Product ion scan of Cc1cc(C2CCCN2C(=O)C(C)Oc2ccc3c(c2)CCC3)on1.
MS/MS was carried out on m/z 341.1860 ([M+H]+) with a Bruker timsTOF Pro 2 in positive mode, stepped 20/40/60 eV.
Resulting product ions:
70.066=37.6[C4H8N+] 124.076=79.0[C7H10NO+] 139.099=22.3[C8H13NO+] 152.071=22.9 153.103=97.0[C8H13N2O+] 161.097=100.0[C11H13O+] 179.118=23.1[C10H15N2O+] 341.187=73.0[C20H25N2O3+]
CCS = 189.5
